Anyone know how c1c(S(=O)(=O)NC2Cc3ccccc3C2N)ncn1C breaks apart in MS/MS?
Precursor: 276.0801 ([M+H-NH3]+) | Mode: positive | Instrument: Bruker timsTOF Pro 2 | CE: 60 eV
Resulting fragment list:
strong (>30%): 81.045 82.053 103.055 130.065
medium (5-30%): 77.039 115.054 127.053 143.075
weak (<5%): 102.047 131.074
